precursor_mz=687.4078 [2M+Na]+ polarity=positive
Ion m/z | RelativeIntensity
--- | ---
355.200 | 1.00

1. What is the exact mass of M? 332.2100
2. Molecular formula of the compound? C19H28N2O3
3. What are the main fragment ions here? 355.200 C19H28N2NaO3+
4. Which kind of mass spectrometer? Bruker timsTOF Pro 2
5. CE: 40 eV
6. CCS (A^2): 256.4
